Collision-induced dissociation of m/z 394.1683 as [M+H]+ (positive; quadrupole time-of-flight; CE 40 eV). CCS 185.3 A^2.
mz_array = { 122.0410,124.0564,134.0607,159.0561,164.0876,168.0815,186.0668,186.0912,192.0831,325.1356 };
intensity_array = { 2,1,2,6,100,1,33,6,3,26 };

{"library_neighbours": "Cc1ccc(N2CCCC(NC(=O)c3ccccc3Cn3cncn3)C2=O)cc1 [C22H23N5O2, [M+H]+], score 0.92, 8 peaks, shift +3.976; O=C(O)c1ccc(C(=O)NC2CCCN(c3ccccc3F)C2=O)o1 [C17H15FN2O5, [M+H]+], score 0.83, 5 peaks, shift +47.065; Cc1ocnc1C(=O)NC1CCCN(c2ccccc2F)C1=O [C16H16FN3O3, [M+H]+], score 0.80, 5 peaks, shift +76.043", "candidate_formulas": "C21H20FN5O2 (+2.3 ppm), C20H24FNO6 (+5.7 ppm), C14H25F2N7S2 (+7.5 ppm), C14H27ClF3N3O4 (-8.1 ppm), C23H23NO5 (+8.6 ppm); 102 CHNOPSFCl formulas within 10 ppm", "formula": "C21H20FN5O2", "fragments": "325.1356 C19H18FN2O2+, 192.0831 C11H11FNO+, 186.0912 C12H12NO+, 164.0876 C10H11FN+", "smiles": "n1cncn1Cc1ccccc1C(=O)NC1CCCN(c2ccccc2F)C1=O"}
